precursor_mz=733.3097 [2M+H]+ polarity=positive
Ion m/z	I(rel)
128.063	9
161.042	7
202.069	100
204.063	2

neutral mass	366.1514
formula	C20H22N4OS
smiles	C#CCCC1(CCC(=O)NC(C)c2ccc(-c3csc(C)n3)cc2)N=N1
instrument	Bruker timsTOF Pro 2
collision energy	60 eV
ccs	262.6
